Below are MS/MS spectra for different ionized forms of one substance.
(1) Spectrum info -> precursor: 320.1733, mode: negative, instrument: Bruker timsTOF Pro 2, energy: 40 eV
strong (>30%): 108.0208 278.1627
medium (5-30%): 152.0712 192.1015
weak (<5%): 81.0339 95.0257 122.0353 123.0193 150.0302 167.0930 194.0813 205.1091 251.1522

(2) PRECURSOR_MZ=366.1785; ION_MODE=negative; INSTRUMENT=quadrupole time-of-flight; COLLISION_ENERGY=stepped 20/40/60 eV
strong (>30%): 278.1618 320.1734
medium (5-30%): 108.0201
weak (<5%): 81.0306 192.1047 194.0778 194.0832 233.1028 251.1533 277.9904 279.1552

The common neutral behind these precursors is 321.1806 from 320.1733 as [M-H]-, 321.1803 from 366.1785 as [M+HCOO]-.
{"formula": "C15H23N5O3", "fragments": "from the [M-H]- precursor, 278.1627 C13H20N5O2-, 152.0712 C8H10NO2-, 122.0353 C5H4N3O-, 108.0208 C4H2N3O-", "smiles": "CC(=O)N1CCCCC1C(=O)Nc1cnn(CC(=O)N(C)C)c1"}
